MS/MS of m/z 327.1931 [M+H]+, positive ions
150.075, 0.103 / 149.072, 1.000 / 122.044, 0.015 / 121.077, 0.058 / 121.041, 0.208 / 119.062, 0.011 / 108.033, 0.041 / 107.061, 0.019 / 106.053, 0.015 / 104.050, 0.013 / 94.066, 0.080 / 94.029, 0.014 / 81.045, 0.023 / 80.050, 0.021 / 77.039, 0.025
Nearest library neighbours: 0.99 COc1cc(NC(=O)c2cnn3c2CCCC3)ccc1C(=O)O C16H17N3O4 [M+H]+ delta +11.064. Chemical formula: C17H22N6O. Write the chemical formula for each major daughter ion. 149.072 C8H9N2O+, 121.077 C7H9N2+, 121.041 C6H5N2O+. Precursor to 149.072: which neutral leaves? C9H14N4. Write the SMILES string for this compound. O=C(NCc1nnc(C2CC2)n1C1CC1)c1cnn2c1CCCC2. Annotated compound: N-[(4,5-dicyclopropyl-4H-1,2,4-triazol-3-yl)methyl]-4H,5H,6H,7H-pyrazolo[1,5-a]pyridine-3-carboxamide. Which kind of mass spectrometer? Bruker timsTOF Pro 2. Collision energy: 60 eV. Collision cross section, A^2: 184.9.
